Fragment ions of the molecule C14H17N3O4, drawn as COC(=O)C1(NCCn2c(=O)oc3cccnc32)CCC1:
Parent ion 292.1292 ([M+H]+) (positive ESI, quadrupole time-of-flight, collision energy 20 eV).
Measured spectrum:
mz,intensity,formula
232.1086,100,C12H14N3O2+
292.1294,28,C14H18N3O4+
260.1033,8,C13H14N3O3+
124.0765,7,C7H10NO+
274.1188,4,C14H16N3O3+
163.0508,4,C8H7N2O2+
113.0602,3,C6H9O2+
156.1022,2,C8H14NO2+
Ion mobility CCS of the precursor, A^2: 164.7
